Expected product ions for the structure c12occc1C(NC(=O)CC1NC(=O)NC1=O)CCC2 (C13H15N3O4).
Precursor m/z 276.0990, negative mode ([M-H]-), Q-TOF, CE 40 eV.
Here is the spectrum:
Mass	RelativeIntensity	Annotation
67.030	0.05	C3H3N2-
77.041	0.03
81.035	0.02	C5H5O-
96.010	1.00	C4H2NO2-
98.013	0.04
98.024	0.05	C4H4NO2-
113.034	0.23	C4H5N2O2-
119.050	0.06	C8H7O-
191.079	0.03	C10H11N2O2-
234.100	0.02	C12H14N2O3-
